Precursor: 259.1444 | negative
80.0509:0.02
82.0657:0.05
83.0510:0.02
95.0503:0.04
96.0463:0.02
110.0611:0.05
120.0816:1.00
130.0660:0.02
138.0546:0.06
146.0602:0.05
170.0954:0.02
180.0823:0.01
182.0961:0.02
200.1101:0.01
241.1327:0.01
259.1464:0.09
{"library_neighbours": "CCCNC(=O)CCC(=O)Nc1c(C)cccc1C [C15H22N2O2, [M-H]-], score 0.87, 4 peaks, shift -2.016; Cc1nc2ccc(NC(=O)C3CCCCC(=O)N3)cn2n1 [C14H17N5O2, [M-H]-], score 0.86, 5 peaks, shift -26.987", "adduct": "[M-H]-", "candidate_formulas": "C10H21ClN6 (+0.2 ppm), C10H20F4N2O (+1.9 ppm), C15H20N2O2 (-3.1 ppm), C8H20N8S (-5.7 ppm), C13H25O3P (-9.4 ppm); 9 CHNOPSFCl formulas within 10 ppm", "formula": "C15H20N2O2", "fragments": "146.0602 C9H8NO-; 138.0546 C7H8NO2-; 120.0816 C8H10N-; 110.0611 C6H8NO-; 82.0657 C5H8N-", "smiles": "Cc1ccc(NC(=O)C2CCCCC(=O)N2)c(C)c1", "instrument": "Bruker timsTOF Pro 2", "collision_energy": "40 eV", "ccs": "167.5"}
